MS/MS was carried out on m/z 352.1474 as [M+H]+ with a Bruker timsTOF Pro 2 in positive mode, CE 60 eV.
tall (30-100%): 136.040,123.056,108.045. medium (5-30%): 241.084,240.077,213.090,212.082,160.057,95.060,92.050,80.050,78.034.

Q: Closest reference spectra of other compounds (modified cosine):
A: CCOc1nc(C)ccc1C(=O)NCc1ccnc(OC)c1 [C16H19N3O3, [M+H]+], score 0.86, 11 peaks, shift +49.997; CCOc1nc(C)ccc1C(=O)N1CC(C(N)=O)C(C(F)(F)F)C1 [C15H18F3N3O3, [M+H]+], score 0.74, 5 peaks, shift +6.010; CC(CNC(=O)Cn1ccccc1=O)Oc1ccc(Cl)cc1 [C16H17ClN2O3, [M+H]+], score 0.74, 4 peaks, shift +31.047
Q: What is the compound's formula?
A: C17H19F2N3O3
Q: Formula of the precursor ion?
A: C17H20F2N3O3+
Q: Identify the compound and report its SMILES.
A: CCOc1nc(C)ccc1C(=O)NCc1ccnc(OCC(F)F)c1
